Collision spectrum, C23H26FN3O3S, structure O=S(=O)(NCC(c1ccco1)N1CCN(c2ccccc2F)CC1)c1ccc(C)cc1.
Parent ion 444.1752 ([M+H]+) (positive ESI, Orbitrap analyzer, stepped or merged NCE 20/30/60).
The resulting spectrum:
strong (>30%): 264.0689 109.0521 181.1135 119.0603 109.0648 91.0542 155.0161
medium (5-30%): 108.0443 80.0494 444.1747 81.0334 138.0714 273.1400
weak (<5%): 65.0385 139.0212 124.0392
